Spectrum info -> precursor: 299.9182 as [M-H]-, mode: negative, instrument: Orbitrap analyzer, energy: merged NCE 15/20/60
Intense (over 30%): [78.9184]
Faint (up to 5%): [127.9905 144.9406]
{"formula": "C9H5BrClN3O2", "class": "Pyridines and derivatives / Pyrazolylpyridines", "groups": "carboxylic acid; pyridine; pyrazole; aryl chloride; aryl bromide", "smiles": "c1(Cl)cccnc1-n1nc(Br)cc1C(=O)O"}
